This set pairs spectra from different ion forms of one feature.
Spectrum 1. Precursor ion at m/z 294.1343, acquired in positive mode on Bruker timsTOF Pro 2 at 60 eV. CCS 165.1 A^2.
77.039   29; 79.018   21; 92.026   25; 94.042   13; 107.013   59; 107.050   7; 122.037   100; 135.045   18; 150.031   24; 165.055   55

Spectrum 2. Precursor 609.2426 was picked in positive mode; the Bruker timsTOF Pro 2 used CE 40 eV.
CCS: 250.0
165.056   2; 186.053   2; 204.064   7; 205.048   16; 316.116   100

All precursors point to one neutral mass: 293.1270 from 294.1343 as [M+H]+; 293.1267 from 609.2426 as [2M+Na]+.
Q: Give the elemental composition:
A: C15H19NO5
Q: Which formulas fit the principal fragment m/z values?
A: from the [2M+Na]+ precursor, 316.116 C15H19NNaO5+, 205.048 C11H9O4+, 204.064 C9H11NNaO3+
Q: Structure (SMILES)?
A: COc1ccc(C(=O)NC2(C(=O)O)CCCC2)c(OC)c1
